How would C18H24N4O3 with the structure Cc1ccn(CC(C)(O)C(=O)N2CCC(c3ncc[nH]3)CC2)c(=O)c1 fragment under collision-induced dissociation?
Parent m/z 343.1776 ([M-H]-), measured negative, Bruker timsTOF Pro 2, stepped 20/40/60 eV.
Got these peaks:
intense, > 30 %: m/z 150.1034 [C8H12N3-], 220.1095 [C11H14N3O2-]
moderate, 5–30 %: m/z 121.0764 [C7H9N2-], 122.0604 [C7H8NO-], 148.0885 [C8H10N3-], 164.0712 [C9H10NO2-], 178.0979 [C9H12N3O-], 343.1790 [C18H23N4O3-]
CCS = 193.3
